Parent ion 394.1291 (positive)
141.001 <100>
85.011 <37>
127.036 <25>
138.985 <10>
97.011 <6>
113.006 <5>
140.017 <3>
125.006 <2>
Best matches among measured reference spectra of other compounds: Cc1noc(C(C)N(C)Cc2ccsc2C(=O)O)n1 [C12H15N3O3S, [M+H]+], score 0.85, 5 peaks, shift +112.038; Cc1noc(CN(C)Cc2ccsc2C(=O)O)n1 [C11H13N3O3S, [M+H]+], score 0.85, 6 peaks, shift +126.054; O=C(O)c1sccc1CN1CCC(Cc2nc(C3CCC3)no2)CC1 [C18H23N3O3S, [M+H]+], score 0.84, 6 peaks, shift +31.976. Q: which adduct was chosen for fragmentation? [M+H]+. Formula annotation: C20H21F2NO3S. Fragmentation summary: 141.001 C6H5O2S+; 140.017 C6H6NOS+; 138.985 C6H3O2S+; 127.036 C7H5F2+; 113.006 C5H5OS+; 97.011 C5H5S+. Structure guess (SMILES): O=C(O)c1sccc1CN1C2CCC1CC(O)(Cc1ccc(F)cc1F)C2. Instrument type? Bruker timsTOF Pro 2. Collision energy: 60 eV. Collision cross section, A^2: 185.2.
